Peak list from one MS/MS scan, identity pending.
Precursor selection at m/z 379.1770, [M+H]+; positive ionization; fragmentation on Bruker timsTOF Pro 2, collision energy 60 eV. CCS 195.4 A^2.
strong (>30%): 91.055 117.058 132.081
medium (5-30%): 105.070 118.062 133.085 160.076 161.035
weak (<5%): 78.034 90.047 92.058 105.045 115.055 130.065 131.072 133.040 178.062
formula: C21H22N4O3
smiles: Cc1cc(C(=O)NCCN2C(=O)Cc3ccccc32)c2c(C(C)C)noc2n1
